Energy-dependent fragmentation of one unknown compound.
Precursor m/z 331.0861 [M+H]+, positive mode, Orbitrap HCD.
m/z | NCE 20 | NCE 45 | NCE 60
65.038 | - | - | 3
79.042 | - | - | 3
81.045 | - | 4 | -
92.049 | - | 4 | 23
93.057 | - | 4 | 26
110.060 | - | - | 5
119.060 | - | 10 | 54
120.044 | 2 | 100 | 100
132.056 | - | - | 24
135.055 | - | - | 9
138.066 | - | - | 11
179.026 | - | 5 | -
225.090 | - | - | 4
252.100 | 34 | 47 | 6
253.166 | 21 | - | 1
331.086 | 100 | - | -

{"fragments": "252.100 C14H12N4O+, 132.056 C7H6N3+, 119.060 C7H7N2+, 93.057 C6H7N+, 92.049 C6H6N+", "formula": "C15H14N4O3S", "smiles": "CS(=O)(=O)Nc1ccc(-c2nc(Cc3cccnc3)no2)cc1"}
